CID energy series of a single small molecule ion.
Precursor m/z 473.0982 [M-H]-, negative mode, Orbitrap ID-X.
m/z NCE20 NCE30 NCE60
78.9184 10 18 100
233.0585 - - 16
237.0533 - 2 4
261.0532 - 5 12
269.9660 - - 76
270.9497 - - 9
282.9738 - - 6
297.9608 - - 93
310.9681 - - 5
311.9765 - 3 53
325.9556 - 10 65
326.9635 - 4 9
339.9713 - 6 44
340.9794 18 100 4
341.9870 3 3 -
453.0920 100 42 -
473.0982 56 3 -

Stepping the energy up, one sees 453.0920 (C22H22BrN4O2-) lose its lead to 78.9184 (Br-).
Fragment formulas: 453.0920 C22H22BrN4O2-; 340.9794 C15H8BrN3O2-; 339.9713 C15H7BrN3O2-; 325.9556 C14H5BrN3O2-; 311.9765 C14H7BrN3O-; 78.9184 Br-. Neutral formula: C22H24BrFN4O2. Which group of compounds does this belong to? Diazanaphthalenes / Benzodiazines. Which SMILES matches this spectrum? COc1cc2c(Nc3ccc(Br)cc3F)ncnc2cc1OCC1CCN(C)CC1. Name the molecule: Vandetanib.
